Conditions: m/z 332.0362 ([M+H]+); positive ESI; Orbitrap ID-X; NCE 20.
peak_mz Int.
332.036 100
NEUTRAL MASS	331.0295
FORMULA	C14H10ClN5OS
